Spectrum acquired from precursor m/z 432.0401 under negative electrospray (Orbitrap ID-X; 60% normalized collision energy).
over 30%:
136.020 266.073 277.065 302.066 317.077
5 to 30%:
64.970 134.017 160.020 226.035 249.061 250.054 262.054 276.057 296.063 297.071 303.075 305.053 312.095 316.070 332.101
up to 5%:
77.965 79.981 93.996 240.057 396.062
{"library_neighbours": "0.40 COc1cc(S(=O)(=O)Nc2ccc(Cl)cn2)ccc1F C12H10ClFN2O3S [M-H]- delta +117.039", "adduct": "[M+Cl]-", "formula": "C17H14F3N3O3S", "precursor_ion": "C17H14ClF3N3O3S-", "fragments": "396.062 C17H13F3N3O3S-, 303.075 C16H10F3N2O-, 79.981 H2NO2S-, 77.965 NO2S-, 64.970 HO2S-", "rdbe": "11", "class": "Organoheterocyclic compounds > Azoles > Pyrazoles", "smiles": "COc1ccc(-c2cc(C(F)F)nn2-c2ccc(S(N)(=O)=O)cc2)cc1F", "name": "Deracoxib"}
